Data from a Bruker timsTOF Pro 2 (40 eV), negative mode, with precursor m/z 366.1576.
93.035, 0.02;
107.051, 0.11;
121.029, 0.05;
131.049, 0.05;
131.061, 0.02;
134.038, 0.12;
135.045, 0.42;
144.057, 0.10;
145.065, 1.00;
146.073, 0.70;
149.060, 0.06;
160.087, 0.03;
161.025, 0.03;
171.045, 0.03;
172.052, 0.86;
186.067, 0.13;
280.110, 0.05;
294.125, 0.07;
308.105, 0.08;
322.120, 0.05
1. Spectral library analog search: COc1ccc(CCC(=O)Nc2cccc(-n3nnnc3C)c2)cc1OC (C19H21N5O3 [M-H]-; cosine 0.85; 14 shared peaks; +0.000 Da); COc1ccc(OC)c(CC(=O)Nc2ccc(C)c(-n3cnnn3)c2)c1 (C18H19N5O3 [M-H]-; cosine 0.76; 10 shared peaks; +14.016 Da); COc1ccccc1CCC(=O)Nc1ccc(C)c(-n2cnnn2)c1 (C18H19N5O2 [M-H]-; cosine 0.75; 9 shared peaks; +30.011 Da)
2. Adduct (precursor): [M-H]-
3. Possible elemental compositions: C12H26F4N3O3P (+0.2 ppm), C11H23ClFN9O2 (+0.4 ppm), C19H21N5O3 (+1.2 ppm), C12H26FN7OS2 (+6.7 ppm); 58 CHNOPSFCl formulas within 10 ppm
4. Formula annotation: C19H21N5O3
5. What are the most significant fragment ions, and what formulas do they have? 149.060 C9H9O2-; 145.065 C10H9O-; 144.057 C8H6N3-; 135.045 C8H7O2-; 131.049 C9H7O-; 121.029 C7H5O2-; 107.051 C7H7O-
6. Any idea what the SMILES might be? COc1ccc(CCC(=O)Nc2cc(-n3cnnn3)ccc2C)cc1OC
